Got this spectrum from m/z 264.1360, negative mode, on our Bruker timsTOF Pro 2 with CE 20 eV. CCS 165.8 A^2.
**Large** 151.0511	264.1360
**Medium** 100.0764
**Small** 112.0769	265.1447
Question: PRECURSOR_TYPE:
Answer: [M-H]-
Question: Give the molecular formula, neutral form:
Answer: C13H19N3O3
Question: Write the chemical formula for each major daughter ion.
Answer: 151.0511 C7H7N2O2-; 100.0764 C5H10NO-
Question: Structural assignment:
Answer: CCCNC(=O)CCNC(=O)c1ccc(OC)nc1
Question: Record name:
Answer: 3-[(6-methoxypyridin-3-yl)formamido]-N-propylpropanamide
